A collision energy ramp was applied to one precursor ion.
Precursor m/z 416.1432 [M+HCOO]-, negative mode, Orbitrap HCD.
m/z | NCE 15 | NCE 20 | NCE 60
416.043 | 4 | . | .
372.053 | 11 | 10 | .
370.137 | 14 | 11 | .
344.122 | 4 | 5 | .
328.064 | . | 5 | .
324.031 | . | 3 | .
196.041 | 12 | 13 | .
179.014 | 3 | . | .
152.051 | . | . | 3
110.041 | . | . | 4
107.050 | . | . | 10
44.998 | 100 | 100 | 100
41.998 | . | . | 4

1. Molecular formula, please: C20H19F2N3O2
2. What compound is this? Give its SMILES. O=C(NC1CCN(c2ccccc2F)C1=O)N1CCc2cc(F)ccc2C1
